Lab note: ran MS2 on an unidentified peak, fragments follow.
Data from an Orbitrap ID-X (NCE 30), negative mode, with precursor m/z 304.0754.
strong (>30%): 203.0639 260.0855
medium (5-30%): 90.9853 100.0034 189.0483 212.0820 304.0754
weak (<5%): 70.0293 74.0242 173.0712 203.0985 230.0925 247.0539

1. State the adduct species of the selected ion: [M-H]-
2. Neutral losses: CO2 (carbon dioxide) to 260.0855
3. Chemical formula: C14H15N3O3S
4. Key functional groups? carboxylic acid, amide, aniline nitrogen, pyridine, thiophene
5. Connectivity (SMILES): Nc1c(C(=O)NCC(=O)O)sc2nc3c(cc12)CCCC3
